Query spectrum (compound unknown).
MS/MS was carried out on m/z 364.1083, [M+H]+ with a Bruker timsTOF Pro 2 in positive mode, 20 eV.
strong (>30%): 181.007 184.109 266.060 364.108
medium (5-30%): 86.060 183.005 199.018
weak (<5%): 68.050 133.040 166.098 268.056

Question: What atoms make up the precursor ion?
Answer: C15H18N5O4S+
Question: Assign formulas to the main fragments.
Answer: 266.060 C11H12N3O3S+, 184.109 C8H14N3O2+, 181.007 C7H5N2O2S+, 166.098 C8H12N3O+, 86.060 C4H8NO+, 68.050 C4H6N+
Question: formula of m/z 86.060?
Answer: C4H8NO+
Question: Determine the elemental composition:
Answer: C15H17N5O4S
Question: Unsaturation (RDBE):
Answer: 10
Question: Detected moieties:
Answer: alcohol; sulfonamide; pyridine; pyrrolidine
Question: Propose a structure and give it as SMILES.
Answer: CCc1noc(C2CC(O)CN2S(=O)(=O)c2c[nH]c3ncccc23)n1
